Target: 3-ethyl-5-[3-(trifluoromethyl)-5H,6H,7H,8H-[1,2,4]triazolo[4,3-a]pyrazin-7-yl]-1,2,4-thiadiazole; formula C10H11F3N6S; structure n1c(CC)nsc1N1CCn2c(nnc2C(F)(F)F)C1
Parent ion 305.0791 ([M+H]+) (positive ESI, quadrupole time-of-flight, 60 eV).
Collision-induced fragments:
strong: [118.0214, 86.0062, 138.0280, 150.0273, 88.0218, 96.0060, 191.0551]
medium: [140.0283, 101.0171, 68.9946, 144.0370, 69.0451, 91.0104, 113.0174, 90.0152, 74.0063]
